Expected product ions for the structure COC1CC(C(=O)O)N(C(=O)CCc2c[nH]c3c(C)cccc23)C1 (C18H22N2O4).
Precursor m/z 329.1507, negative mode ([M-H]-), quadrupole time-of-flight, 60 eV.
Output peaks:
84.0447[9]
92.0509[10]
112.0422[33]
122.0343[4]
129.0567[3]
130.0662[100]
144.0676[46]
155.0710[5]
156.0816[23]
184.0757[18]
184.0846[4]
CCS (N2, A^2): 184.9
